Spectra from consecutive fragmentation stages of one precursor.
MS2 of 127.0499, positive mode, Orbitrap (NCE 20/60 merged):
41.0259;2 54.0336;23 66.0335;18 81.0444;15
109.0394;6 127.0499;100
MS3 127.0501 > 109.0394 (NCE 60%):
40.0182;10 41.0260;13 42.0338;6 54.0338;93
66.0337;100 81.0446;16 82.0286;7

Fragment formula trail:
C5H7N2O2+ -(H2O)-> C5H5N2O+
ADDUCT	[M+H]+
FORMULA	C5H6N2O2
NP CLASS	Alkaloids; Histidine alkaloids; Imidazole alkaloids
SMILES	Cc1ncc(C(=O)O)[nH]1
NAME	2-Methyl-1H-imidazole-4-carboxylic acid
REPORTED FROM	Pelomonas puraquae
